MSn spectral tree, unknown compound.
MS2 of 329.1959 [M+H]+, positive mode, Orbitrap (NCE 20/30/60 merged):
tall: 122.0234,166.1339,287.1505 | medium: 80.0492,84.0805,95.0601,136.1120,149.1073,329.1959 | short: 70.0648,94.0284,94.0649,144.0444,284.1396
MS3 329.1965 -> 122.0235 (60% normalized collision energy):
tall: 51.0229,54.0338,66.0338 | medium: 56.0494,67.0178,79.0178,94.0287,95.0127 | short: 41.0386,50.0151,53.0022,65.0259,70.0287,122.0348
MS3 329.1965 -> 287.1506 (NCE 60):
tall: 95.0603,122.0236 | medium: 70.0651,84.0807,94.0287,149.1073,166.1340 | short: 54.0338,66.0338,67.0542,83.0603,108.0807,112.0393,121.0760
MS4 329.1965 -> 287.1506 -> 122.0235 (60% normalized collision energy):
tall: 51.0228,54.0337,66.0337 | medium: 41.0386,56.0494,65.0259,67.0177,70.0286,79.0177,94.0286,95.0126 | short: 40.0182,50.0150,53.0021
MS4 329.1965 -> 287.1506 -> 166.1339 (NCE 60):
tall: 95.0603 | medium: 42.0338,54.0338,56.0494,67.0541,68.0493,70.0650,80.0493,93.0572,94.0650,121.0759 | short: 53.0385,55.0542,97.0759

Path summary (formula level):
C18H25N4O2+ -(C12H21N3)-> C6H4NO2+
C18H25N4O2+ -(C3H6)-> C15H19N4O2+ -(C9H15N3)-> C6H4NO2+
C18H25N4O2+ -(C3H6)-> C15H19N4O2+ -(C6H3NO2)-> C9H16N3+
Question: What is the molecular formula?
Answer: C18H24N4O2
Question: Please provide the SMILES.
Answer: CC(C)Oc1ccc(C(=O)N2CCCC(c3cnn(C)c3)C2)cn1
